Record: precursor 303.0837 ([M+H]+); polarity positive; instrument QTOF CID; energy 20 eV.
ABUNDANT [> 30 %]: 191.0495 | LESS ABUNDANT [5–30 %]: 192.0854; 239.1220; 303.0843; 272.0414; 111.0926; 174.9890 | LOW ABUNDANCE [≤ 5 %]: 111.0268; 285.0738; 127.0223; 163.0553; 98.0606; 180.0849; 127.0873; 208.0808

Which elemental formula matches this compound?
C12H18N2O3S2
SMILES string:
CNC(=O)C1CCN(S(=O)(=O)c2cc(C)c(C)s2)C1
Name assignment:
1-[(4,5-dimethylthiophen-2-yl)sulfonyl]-N-methylpyrrolidine-3-carboxamide
